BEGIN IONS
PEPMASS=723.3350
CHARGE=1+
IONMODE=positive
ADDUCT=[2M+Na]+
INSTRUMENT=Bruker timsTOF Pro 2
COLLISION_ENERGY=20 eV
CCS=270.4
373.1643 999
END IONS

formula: C20H22N4O2
fragments: 373.1643 C20H22N4NaO2+
